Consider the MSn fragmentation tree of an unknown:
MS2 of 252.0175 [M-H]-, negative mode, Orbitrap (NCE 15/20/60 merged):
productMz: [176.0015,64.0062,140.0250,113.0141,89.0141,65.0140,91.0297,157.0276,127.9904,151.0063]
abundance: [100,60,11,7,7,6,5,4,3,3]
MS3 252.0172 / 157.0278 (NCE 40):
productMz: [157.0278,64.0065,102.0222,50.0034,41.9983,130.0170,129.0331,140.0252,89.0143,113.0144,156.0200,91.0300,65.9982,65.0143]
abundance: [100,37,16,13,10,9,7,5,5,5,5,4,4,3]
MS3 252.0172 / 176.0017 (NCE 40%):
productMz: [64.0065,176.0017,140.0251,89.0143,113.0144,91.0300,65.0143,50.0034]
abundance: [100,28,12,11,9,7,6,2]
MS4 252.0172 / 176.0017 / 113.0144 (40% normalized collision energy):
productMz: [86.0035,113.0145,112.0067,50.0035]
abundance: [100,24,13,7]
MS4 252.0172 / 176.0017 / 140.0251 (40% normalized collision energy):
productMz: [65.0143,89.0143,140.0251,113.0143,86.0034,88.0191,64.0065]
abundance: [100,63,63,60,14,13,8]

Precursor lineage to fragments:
C10H7ClN3O3-, minus C2H4ClO2 gives C8H3N3O-
C10H7ClN3O3-, minus C2H4O3 gives C8H3ClN3-, minus ClH gives C8H2N3-
Formula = C10H8ClN3O3
Smiles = COc1cc(C(=O)O)n(-c2ncccc2Cl)n1
